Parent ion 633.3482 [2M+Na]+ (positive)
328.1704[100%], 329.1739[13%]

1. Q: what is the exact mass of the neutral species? 305.1803
2. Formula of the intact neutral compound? C15H25F2NO3
3. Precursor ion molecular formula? C30H50F4N2NaO6+
4. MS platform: Bruker timsTOF Pro 2
5. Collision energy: stepped 20/40/60 eV
6. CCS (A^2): 227.9
